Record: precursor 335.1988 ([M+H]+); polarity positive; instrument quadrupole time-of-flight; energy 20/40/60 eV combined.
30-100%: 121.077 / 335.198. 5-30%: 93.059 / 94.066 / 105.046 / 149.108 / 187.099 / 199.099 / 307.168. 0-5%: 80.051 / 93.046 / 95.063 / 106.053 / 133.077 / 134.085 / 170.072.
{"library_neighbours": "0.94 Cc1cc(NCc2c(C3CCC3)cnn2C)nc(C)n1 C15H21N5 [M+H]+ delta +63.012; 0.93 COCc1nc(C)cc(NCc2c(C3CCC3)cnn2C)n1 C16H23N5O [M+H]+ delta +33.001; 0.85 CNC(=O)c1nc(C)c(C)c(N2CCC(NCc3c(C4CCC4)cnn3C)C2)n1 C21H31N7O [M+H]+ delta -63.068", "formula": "C19H22N6", "neutral_losses": "C2H4 (ethylene) to 307.168", "groups": "pyridine, pyrazole, pyrimidine", "smiles": "n1ccccc1-c1nc(C)cc(NCc2c(C3CCC3)cnn2C)n1"}
